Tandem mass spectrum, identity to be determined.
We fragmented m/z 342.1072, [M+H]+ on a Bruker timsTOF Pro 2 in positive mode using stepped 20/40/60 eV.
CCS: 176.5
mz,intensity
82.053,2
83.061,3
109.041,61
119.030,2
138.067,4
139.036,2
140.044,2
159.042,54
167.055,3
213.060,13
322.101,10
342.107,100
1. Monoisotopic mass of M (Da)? 341.0987
2. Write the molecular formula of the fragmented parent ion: C15H15F3N3O3+
3. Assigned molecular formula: C15H14F3N3O3
4. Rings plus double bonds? 9
5. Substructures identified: carboxylic acid; amide; benzene ring; pyrazole; trifluoromethyl
6. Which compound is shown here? 2-[1-(1-methyl-1H-pyrazol-5-yl)-N-{[4-(trifluoromethyl)phenyl]methyl}formamido]acetic acid
7. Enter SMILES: c1cc(CN(CC(=O)O)C(=O)c2ccnn2C)ccc1C(F)(F)F
